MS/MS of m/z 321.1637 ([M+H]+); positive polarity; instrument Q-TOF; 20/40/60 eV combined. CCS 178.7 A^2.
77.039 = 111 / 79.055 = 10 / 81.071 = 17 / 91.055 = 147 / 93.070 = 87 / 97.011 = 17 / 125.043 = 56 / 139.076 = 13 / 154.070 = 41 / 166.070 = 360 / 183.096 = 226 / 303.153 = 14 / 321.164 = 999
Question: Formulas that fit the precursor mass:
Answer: C17H24N2O2S (+1.8 ppm), C16H29ClO2S (-3.9 ppm), C14H23ClF2N4 (-4.7 ppm), C10H24F3N4O2P (-7.7 ppm); 34 CHNOPSFCl formulas within 10 ppm
Question: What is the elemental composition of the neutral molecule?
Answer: C17H24N2O2S
Question: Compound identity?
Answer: N-[(2-methyl-4,5,6,7-tetrahydro-1,3-benzothiazol-4-yl)methyl]-6-oxaspiro[2.5]octane-1-carboxamide
Question: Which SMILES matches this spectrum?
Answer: Cc1nc2c(s1)CCCC2CNC(=O)C1CC12CCOCC2
